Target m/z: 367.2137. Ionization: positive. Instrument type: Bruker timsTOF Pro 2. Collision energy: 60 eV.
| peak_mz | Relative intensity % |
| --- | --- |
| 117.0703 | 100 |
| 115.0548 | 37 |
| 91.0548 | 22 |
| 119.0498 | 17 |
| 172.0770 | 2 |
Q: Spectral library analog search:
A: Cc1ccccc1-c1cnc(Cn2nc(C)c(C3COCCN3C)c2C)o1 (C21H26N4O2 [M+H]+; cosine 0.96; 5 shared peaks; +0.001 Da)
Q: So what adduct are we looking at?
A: [M+H]+
Q: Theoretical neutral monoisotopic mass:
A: 366.2056
Q: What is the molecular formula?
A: C21H26N4O2
Q: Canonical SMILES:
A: c1cc(-c2cnc(Cn3nc(C)c(C4COCCN4C)c3C)o2)ccc1C
